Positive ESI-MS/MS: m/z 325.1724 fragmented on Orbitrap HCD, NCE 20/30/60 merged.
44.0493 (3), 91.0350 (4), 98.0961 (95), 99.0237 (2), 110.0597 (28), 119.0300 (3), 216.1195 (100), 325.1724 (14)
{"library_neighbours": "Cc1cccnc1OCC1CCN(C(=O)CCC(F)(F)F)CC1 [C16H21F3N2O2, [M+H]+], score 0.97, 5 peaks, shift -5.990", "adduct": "[M+H]+", "neutral_mass": "324.1649", "candidate_formulas": "C17H22F2N2O2 (+0.6 ppm), C12H28N4O2S2 (-0.8 ppm), C14H29ClN2O2S (+4.0 ppm), C15H27F2O3P (-4.5 ppm), C12H22F6N2O (+4.6 ppm); 17 CHNOPSFCl formulas within 5 ppm", "formula": "C17H22F2N2O2", "rdbe": "7", "groups": "amide; pyridine; piperidine", "smiles": "C1CC(COc2ccncc2C)CCN1C(=O)C1CC(F)(F)C1"}
